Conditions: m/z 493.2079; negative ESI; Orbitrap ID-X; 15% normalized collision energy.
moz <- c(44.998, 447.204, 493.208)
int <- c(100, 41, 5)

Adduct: [M+HCOO]-
Candidate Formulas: C18H30F6N4S (+0.4 ppm), C16H38FN4O3PS2 (-2.2 ppm), C25H28N4O4 (-3.0 ppm), C24H36Cl2F2O (-3.2 ppm), C12H27F3N10O5 (-4.7 ppm); 82 CHNOPSFCl formulas within 5 ppm
Formula: C25H28N4O4
Smiles: COc1ccc(-n2nc(N3CCCC(C(=O)NCc4cccc(OC)c4)C3)ccc2=O)cc1
Name: 1-[1-(4-METHOXYPHENYL)-6-OXO-1,6-DIHYDROPYRIDAZIN-3-YL]-N-[(3-METHOXYPHENYL)METHYL]PIPERIDINE-3-CARBOXAMIDE
